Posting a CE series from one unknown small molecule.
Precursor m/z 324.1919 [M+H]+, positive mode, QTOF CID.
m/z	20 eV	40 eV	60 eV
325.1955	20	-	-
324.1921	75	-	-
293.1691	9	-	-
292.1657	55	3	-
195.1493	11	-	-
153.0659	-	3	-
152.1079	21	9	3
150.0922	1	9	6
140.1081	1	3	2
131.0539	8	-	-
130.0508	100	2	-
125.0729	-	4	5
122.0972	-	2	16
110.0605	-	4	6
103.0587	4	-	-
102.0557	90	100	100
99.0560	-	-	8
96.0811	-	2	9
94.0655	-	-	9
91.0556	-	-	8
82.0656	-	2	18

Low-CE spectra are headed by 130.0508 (C5H8NO3+); high-CE spectra are headed by 102.0557 (C4H8NO2+).
What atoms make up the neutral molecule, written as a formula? C16H25N3O4
Putative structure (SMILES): COC(=O)N(C)CC(=O)N1CCC2C(CCC(=O)N2C2CC2)C1
